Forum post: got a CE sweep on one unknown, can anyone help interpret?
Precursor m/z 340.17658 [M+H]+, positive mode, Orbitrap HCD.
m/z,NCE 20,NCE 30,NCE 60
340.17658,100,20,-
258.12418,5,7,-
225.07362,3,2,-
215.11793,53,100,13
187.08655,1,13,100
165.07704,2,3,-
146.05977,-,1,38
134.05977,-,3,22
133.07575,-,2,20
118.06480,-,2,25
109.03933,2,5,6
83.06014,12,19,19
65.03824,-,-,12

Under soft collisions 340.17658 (C18H22N5O2+) leads; under hard collisions 187.08655 (C11H11N2O+) leads.
formula: C18H21N5O2
smiles: c1cc(C(C)=NNC(=O)c2ccn(C)n2)ccc1NC(=O)C1CCC1
